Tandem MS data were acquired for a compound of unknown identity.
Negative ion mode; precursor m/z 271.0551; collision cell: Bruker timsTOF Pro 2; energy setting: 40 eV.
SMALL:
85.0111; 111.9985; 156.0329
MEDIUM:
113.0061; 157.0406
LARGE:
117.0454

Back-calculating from [M-H]-, 271.0551 + 1.0073 yields a neutral mass of 272.0624 Da.
40 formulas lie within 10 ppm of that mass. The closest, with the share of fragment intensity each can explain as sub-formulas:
C9H15F2O5P -0.5 ppm, 100%
C7H12N8S2 -0.9 ppm, 100%
C14H12N2O2S +1.6 ppm, 100%
Fragment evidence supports C14H12N2O2S and C7H12N8S2 equally; accepted formula C14H12N2O2S at +1.6 ppm with RDBE 10.
Subformula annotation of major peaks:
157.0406 C9H5N2O-, loss of C5H6OS
117.0454 C7H5N2-, loss of C7H6O2S
113.0061 C5H5OS-, loss of C9H6N2O
111.9985 C5H4OS-, loss of C9H7N2O
For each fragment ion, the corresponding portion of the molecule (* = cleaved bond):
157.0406 *CC(=O)Nc1ccc(C#N)cc1
117.0454 *Nc1ccc(C#N)cc1
113.0061 *Sc1ccoc1C
111.9985 *Sc1ccoc1C
Final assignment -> N-(4-cyanophenyl)-2-[(2-methylfuran-3-yl)sulfanyl]acetamide, C14H12N2O2S, Cc1occc1SCC(=O)Nc1ccc(C#N)cc1
